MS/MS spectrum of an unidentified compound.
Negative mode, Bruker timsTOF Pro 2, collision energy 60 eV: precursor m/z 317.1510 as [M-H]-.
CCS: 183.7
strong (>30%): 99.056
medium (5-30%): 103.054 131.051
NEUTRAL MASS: 318.1580
PRECURSOR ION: C17H21N2O4-
FRAGMENTS: 131.051 C9H7O-; 103.054 C8H7-; 99.056 C4H7N2O-
FORMULA: C17H22N2O4
RDBE: 8
GROUPS: carboxylic acid; amide; lactam; benzene ring
SMILES: CC(C)N1CCC(NC(=O)CCc2ccc(C(=O)O)cc2)C1=O
